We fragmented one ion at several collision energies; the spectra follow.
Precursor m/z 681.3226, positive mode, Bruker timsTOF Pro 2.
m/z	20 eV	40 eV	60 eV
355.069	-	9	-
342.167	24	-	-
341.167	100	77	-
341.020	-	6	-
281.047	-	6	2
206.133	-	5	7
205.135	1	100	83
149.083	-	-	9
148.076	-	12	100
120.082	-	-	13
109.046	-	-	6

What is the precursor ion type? [2M+H]+
Determine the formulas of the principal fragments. 148.076 C9H10NO+
Provide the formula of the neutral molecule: C20H21FN2O2
Proposed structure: CNC(=O)c1ccc(CN(C(=O)Cc2ccccc2F)C2CC2)cc1
